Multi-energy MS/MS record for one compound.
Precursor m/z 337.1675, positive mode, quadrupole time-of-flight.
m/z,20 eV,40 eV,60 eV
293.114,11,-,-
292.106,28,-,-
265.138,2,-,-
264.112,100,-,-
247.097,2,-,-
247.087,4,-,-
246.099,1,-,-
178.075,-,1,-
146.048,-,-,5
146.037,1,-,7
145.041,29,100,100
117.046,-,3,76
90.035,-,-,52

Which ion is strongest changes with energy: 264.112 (C16H14N3O+) at the low end, 145.041 (C8H5N2O+) at the high end.
Question: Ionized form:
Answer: [M+H]+
Question: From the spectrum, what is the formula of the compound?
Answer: C19H20N4O2
Question: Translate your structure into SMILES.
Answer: CN(C)C(=O)C(Cc1ccccc1)NC(=O)c1cccc2cn[nH]c12
